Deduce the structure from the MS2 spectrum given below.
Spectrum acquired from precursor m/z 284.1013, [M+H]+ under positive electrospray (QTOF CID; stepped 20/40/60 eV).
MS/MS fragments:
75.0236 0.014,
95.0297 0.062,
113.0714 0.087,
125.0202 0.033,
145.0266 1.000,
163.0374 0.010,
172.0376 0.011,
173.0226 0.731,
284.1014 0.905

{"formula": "C13H12F3N3O", "rdbe": "8", "groups": "amide; benzene ring; pyrazole; trifluoromethyl", "smiles": "Cc1cc(NC(=O)c2cccc(C(F)(F)F)c2)n(C)n1"}
